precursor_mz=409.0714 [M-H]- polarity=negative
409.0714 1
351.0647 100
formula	C20H14F4O5
smiles	CCc1cc2c(=O)c(-c3ccc(F)cc3)c(C(F)(F)F)oc2cc1OCC(=O)O
instrument	Orbitrap ID-X
collision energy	15% (normalized)
